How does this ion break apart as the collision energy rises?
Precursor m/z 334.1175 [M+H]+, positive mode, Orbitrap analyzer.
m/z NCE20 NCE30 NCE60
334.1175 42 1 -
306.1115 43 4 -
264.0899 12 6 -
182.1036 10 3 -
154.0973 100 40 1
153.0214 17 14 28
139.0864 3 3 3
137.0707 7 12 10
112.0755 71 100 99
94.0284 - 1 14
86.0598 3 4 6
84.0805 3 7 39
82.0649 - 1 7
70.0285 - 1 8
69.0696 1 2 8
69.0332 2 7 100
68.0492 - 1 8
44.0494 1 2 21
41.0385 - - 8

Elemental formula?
C14H16ClN7O
2D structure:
O=C(CCCn1cnnn1)NCCn1cnc2cc(Cl)ccc21
